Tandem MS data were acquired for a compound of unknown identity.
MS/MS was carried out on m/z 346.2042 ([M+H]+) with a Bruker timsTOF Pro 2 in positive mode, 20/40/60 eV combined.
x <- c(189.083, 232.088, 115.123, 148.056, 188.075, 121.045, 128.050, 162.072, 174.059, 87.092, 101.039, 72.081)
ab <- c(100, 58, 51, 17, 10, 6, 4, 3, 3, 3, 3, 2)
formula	C18H24FN5O
name	N-[(3-fluorophenyl)(1-methyl-1H-imidazol-2-yl)methyl]-4-methyl-1,4-diazepane-1-carboxamide
smiles	C1CN(C(=O)NC(c2cccc(F)c2)c2nccn2C)CCCN1C
